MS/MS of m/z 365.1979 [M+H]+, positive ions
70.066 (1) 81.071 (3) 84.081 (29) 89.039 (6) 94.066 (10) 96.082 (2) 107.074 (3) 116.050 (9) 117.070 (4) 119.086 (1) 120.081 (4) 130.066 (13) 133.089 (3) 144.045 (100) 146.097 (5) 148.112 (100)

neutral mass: 364.1899
candidate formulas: C15H30Cl2N6 (-0.8 ppm), C21H24N4O2 (+1.9 ppm), C10H27ClF2N8O2 (-2.0 ppm), C15H28F4O5 (+9.2 ppm); 50 CHNOPSFCl formulas within 10 ppm
formula: C21H24N4O2
diagnostic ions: 84.081 = tetrahydropyridinium (piperidine type)
smiles: Cn1cccc1C1CCCCN1C(=O)CNC(=O)c1cc2ccccc2[nH]1
instrument: Bruker timsTOF Pro 2
collision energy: 40 eV
ccs: 263.9
